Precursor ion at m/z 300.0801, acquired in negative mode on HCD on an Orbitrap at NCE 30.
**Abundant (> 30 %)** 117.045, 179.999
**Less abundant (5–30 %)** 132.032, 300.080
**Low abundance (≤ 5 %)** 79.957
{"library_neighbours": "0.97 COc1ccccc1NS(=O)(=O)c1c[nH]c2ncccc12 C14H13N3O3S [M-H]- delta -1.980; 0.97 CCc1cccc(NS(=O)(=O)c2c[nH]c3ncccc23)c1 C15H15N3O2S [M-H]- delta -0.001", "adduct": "[M-H]-", "candidate_formulas": "C8H12FN9OS (+1.4 ppm), C13H17FNO4P (-1.8 ppm), C14H17ClFNO3 (-2.4 ppm), C15H15N3O2S (-3.7 ppm); 21 CHNOPSFCl formulas within 5 ppm", "formula": "C15H15N3O2S", "fragments": "179.999 C7H4N2O2S-, 117.045 C7H5N2-", "rdbe": "10", "smiles": "Cc1ccc(C)c(NS(=O)(=O)c2c[nH]c3ncccc23)c1"}
